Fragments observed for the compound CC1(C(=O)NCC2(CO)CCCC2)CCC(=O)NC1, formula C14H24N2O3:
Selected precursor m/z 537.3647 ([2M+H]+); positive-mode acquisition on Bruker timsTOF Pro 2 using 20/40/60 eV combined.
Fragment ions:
m/z abundance label
269.187 1.000 C14H25N2O3+
222.149 0.208 C13H20NO2+
157.098 0.191 C7H13N2O2+
251.176 0.176 C14H23N2O2+
112.076 0.157 C6H10NO+
95.086 0.059 C7H11+
128.071 0.052 C6H10NO2+
537.366 0.030
112.113 0.021 C7H14N+
Collision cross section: 230.9
